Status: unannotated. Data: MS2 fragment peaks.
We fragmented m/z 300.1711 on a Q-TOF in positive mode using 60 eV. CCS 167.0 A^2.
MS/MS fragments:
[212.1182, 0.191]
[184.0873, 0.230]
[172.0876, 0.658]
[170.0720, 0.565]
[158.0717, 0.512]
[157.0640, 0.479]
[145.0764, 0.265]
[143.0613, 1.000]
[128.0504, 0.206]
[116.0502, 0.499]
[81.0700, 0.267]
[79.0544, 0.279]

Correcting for [M+H]+, the parent compound comes out at 300.1711 - 1.0073 = 299.1638 Da.
Within 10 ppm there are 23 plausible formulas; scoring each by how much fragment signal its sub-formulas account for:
C8H23FN7O2P +1.1 ppm, 76%
C17H21N3O2 +1.5 ppm, 100%
C9H25N5O4S +3.7 ppm, 51%
C15H26NO3P -4.0 ppm, 41%
C10H18FN9O +6.6 ppm, 43%
Formula C17H21N3O2 matches the most product ion signal (+1.5 ppm, 9 rings plus double bonds).
The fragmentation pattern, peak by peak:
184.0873 C11H10N3+, loss of C6H12O2
172.0876 C10H10N3+, loss of C7H12O2
170.0720 C10H8N3+, loss of C7H14O2
158.0717 C9H8N3+, loss of C8H14O2
145.0764 C9H9N2+, loss of C8H13NO2
143.0613 C9H7N2+, loss of C8H15NO2
128.0504 C9H6N+, loss of C8H16N2O2
81.0700 C6H9+, loss of C11H13N3O2
79.0544 C6H7+, loss of C11H15N3O2
So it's c12c(C)cccc1ncnc2N1CCCCC1CC(=O)OC, which fits C17H21N3O2.
